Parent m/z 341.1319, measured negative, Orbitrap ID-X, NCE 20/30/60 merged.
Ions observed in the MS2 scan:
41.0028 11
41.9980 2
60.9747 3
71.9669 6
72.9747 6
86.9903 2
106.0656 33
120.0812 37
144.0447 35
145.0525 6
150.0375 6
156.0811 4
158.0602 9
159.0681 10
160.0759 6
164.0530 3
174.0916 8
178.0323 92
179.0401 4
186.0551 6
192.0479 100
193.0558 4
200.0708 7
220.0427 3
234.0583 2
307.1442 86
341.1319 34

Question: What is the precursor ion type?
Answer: [M-H]-
Question: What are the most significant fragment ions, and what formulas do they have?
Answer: 192.0479 C10H10NOS-, 178.0323 C9H8NOS-, 120.0812 C8H10N-
Question: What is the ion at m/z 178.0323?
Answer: C9H8NOS-
Question: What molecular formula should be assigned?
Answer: C19H22N2O2S
Question: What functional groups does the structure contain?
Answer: amide, thioether, benzene ring
Question: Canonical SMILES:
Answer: C(=O)(CSCC(=O)Nc1ccc(C)cc1)Nc1ccccc1CC
